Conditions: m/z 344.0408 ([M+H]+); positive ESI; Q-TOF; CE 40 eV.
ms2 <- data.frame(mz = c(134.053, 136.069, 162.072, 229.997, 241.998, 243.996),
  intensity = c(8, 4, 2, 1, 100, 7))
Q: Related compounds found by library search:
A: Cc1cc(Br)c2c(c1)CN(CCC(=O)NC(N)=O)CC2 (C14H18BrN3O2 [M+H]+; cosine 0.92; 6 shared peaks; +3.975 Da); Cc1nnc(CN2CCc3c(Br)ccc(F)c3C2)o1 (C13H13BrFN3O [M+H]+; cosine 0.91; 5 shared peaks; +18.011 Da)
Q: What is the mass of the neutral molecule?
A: 343.0332
Q: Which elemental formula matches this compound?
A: C13H15BrFN3O2
Q: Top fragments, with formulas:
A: 241.998 C10H10BrFN+, 136.069 C9H9F+, 134.053 C9H7F+
Q: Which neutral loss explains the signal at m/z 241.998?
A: C3H6N2O2
Q: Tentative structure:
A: C(N)(=O)NC(=O)CCN1CCc2c(Br)ccc(F)c2C1
